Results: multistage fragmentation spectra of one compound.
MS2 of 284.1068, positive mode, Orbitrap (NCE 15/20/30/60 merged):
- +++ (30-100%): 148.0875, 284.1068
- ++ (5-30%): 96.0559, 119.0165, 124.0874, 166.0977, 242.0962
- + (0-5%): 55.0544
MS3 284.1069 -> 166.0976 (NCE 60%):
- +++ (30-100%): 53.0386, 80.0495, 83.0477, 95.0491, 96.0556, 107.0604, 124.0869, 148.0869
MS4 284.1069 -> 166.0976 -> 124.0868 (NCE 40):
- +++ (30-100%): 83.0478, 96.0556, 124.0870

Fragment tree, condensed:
C12H18N3O3S+ -(C4H6O2S)-> C8H12N3O+ -(C2H2O)-> C6H10N3+
adduct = [M+H]+
formula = C12H17N3O3S
smiles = CC(=O)Nc1cc(C2CC2)nn1C1CCS(=O)(=O)C1
